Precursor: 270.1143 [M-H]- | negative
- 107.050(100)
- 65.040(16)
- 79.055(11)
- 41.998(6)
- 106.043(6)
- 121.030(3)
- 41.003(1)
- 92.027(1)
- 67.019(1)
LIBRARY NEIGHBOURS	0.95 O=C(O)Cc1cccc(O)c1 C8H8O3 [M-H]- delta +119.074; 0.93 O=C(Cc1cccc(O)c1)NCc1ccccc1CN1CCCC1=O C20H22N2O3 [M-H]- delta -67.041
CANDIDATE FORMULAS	C9H17N7OS (+0.2 ppm), C13H18FNO4 (-1.5 ppm), C7H19FN5O3P (+2.3 ppm), C16H17NO3 (+2.7 ppm); 9 CHNOPSFCl formulas within 5 ppm
FORMULA	C16H17NO3
PRECURSOR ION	C16H16NO3-
FRAGMENTS	107.050 C7H7O-; 106.043 C7H6O-; 79.055 C6H7-; 65.040 C5H5-; 41.998 CNO-
DIAGNOSTIC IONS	41.998 = cyanate
SMILES	COc1cccc(CNC(=O)Cc2cccc(O)c2)c1
INSTRUMENT	Orbitrap ID-X
COLLISION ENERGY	NCE 60%
